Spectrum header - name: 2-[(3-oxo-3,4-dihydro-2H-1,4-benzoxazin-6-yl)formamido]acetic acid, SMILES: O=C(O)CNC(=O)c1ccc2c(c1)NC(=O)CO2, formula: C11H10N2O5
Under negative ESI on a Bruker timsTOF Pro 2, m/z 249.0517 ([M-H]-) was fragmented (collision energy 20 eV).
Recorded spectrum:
S (>30%):
148.0403 [C8H6NO2-] / 205.0615 [C10H9N2O3-] / 249.0513 [C11H9N2O5-]
M (5-30%):
106.0305 [C6H4NO-] / 163.0515 [C8H7N2O2-]
W (<5%):
177.0680 [C9H9N2O2-] / 203.0475 [C10H7N2O3-]
